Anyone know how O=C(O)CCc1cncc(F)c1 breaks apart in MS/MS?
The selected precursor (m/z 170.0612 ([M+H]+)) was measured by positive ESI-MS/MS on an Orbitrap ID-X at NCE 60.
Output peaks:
strong (>30%): 111.0475 [C6H6FN+]
medium (5-30%): 84.0366 110.0397 [C6H5FN+] 124.0553 [C7H7FN+]
weak (<5%): 83.0288 114.0346
